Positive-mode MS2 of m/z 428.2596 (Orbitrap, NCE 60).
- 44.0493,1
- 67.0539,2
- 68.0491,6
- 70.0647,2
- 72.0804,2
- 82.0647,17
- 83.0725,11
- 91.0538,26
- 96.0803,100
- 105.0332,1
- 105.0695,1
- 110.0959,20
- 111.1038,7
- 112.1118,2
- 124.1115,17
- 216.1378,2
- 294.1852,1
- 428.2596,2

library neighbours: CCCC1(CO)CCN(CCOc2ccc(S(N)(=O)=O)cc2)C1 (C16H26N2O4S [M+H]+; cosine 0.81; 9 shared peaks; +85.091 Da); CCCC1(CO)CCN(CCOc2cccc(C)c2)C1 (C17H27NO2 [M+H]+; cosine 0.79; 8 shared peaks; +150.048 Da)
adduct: [M]+
formula: C29H34NO2+
fragments: 124.1115 C8H14N+, 111.1038 C7H13N+, 110.0959 C7H12N+, 91.0538 C7H7+
class: Benzene and substituted derivatives / Diphenylmethanes
groups: alcohol, quaternary ammonium, benzene ring, piperidine
name: Umeclidinium
smiles: OC(c1ccccc1)(c1ccccc1)C12CC[N+](CCOCc3ccccc3)(CC1)CC2
